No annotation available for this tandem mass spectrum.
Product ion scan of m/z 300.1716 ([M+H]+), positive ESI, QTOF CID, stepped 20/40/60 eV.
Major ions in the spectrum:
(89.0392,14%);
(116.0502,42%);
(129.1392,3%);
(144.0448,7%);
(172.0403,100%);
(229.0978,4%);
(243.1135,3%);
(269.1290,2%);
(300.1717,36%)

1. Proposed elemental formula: C17H21N3O2
2. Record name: 8-[(3R,5S)-3,4,5-trimethylpiperazine-1-carbonyl]quinolin-2-ol
3. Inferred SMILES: CC1CN(C(=O)c2cccc3ccc(O)nc23)CC(C)N1C
